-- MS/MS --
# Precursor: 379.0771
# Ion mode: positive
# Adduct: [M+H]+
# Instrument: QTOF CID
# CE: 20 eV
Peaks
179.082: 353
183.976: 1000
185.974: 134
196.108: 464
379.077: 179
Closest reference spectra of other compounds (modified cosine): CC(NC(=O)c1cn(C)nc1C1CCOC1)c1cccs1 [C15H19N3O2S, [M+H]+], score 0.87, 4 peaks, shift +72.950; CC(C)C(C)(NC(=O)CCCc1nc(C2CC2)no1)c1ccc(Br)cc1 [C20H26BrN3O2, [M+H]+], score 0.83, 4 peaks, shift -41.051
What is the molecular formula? C16H19BrN4O2
Which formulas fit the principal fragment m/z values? 196.108 C9H14N3O2+, 183.976 C7H7BrN+, 179.082 C9H11N2O2+
Sum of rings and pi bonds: 9
Resolved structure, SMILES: CC1Cc2c(C(=O)NCCc3ccncc3Br)n[nH]c2C(C)O1
